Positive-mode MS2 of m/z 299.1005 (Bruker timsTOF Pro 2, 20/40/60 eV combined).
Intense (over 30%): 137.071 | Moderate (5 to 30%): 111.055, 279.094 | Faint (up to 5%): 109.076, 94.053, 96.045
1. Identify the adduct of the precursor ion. [M+H]+
2. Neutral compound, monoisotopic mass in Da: 298.0929
3. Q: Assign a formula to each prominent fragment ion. 279.094 C14H13F2N2O2+; 137.071 C7H9N2O+; 111.055 C5H7N2O+; 109.076 C6H9N2+
4. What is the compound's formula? C14H13F3N2O2
5. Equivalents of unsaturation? 8
6. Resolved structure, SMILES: Cc1cnn(CCOc2ccccc2C(F)(F)F)c(=O)c1
